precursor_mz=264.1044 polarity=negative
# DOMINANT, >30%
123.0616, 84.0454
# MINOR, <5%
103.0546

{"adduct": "[M-H]-", "candidate_formulas": "C14H16FNO3 (+1.0 ppm), C7H16FN7OS (-1.6 ppm), C12H13F2N5 (-8.4 ppm); 16 CHNOPSFCl formulas within 10 ppm", "formula": "C14H16FNO3", "fragments": "123.0616 C8H8F-, 84.0454 C4H6NO-", "smiles": "Cc1cc(F)ccc1CCNC(=O)C1(C(=O)O)CC1", "name": "1-{[2-(4-fluoro-2-methylphenyl)ethyl]carbamoyl}cyclopropane-1-carboxylic acid", "instrument": "Bruker timsTOF Pro 2", "collision_energy": "40 eV", "ccs": "166.2"}
